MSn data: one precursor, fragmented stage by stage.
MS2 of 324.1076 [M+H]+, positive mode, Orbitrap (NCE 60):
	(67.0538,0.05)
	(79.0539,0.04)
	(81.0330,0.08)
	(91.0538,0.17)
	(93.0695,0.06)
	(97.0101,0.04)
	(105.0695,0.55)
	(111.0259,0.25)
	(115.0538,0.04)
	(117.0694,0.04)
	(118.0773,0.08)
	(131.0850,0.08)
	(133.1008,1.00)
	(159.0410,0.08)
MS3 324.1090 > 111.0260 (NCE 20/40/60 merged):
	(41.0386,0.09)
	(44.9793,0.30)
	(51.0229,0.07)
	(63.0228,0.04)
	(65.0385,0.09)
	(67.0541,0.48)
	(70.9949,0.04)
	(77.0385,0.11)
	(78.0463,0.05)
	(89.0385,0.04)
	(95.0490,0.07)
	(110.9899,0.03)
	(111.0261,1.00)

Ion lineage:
C16H22NO2S2+ -(C10H15NO2S)-> C6H7S+
Question: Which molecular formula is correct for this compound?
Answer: C16H21NO2S2
Question: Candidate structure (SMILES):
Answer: C(Cc1ccsc1)NS(=O)(=O)c1c(C)c(C)cc(C)c1C
